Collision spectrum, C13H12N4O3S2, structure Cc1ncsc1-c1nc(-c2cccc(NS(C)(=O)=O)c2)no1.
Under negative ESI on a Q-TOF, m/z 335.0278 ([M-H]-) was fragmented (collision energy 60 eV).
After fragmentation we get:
{peak 70.9964 / 25 | peak 98.0074 / 53 (C4H4NS-) | peak 104.0385 / 17 | peak 117.0448 / 3 (C7H5N2-) | peak 130.0400 / 3 (C7H4N3-) | peak 131.0487 / 30 | peak 166.0080 / 100 (C6H4N3OS-)}
Ion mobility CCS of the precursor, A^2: 181.7
